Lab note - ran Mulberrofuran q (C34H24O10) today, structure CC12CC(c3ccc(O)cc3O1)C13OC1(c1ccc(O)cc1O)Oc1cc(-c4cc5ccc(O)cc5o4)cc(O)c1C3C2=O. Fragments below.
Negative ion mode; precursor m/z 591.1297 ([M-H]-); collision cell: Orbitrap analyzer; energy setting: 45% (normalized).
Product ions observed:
65.0391 <33> <C5H5-> / 109.0290 <1000> <C6H5O2-> / 135.0082 <37> <C7H3O3-> / 136.0159 <47> <C7H4O3-> / 137.0238 <20> <C7H5O3-> / 240.0420 <22> <C14H8O4-> / 241.0496 <21> <C14H9O4-> / 281.0446 <26> <C16H9O5-> / 293.0449 <143> <C17H9O5-> / 345.0763 <39> <C21H13O5-> / 359.0561 <28> <C21H11O6-> / 372.0634 <152> <C22H12O6-> / 373.0713 <248> <C22H13O6-> / 453.0981 <38> <C27H17O7-> / 463.0827 <44> <C28H15O7-> / 481.0928 <226> <C28H17O8->
